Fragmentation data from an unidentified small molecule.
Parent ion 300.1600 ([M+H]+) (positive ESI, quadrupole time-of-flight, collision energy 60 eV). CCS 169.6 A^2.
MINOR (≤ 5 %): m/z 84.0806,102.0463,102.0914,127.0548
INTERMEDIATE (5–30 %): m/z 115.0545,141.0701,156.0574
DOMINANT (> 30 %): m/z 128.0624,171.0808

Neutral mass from [M+H]+: 300.1600 - 1.0073 = 299.1527 Da.
Accurate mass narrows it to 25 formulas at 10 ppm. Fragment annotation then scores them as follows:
C18H21NO3 +1.9 ppm, 99%
C9H26N5O2PS -5.9 ppm, 84%
C11H18FN7O2 +7.1 ppm, 93%
Given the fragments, C18H21NO3 is the most plausible formula (+1.9 ppm; RDBE 9).
Explained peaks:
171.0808 C12H11O+, loss of C6H11NO2
156.0574 C11H8O+, loss of C7H14NO2
141.0701 C11H9+, loss of C7H13NO3
128.0624 C10H8+, loss of C8H14NO3
127.0548 C10H7+, loss of C8H15NO3
115.0545 C9H7+, loss of C9H15NO3
102.0914 C5H12NO+, loss of C13H10O2
These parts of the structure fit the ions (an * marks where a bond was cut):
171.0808 *Cc1cccc2ccc(OC)cc12
156.0574 *c1cccc2ccc(OC)cc12
141.0701 *Cc1cccc2ccc(*)cc12
128.0624 *c1ccc2cccc(*)c2c1
ID: COc1ccc2cccc(CC(=O)N3CCOCC3C)c2c1  FORMULA: C18H21NO3
